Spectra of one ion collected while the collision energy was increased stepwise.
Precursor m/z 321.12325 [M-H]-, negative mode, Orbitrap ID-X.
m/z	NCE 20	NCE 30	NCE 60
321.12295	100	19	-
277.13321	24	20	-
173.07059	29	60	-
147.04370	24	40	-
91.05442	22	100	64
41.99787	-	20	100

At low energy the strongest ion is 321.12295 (C19H17N2O3-), but at high energy 41.99787 (CNO-) outgrows it.
Fragments	277.13321 C18H17N2O-; 173.07059 C10H9N2O-; 147.04370 C9H7O2-; 91.05442 C7H7-; 41.99787 CNO-
Formula	C19H18N2O3
Name	EiM08-36796
Smiles	Cn1ccc2cc(C(=O)NC(Cc3ccccc3)C(=O)O)ccc21
